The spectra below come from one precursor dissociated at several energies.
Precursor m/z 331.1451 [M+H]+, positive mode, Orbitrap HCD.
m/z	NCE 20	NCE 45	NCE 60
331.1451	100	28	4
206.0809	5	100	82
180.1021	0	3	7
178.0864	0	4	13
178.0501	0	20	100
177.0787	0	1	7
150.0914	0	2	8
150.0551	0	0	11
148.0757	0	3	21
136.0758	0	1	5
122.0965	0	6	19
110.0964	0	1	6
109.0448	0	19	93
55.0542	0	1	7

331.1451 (C18H20FN2O3+) rules the low-energy spectrum, and 178.0501 (C9H8NO3+) rules the high-energy one.
fragments: 206.0809 C11H12NO3+, 178.0864 C10H12NO2+, 178.0501 C9H8NO3+, 150.0551 C8H8NO2+, 148.0757 C9H10NO+, 122.0965 C8H12N+, 109.0448 C7H6F+
formula: C18H19FN2O3
smiles: COc1cc(=O)n2c(c1C(=O)NCc1ccc(F)cc1)CCCC2
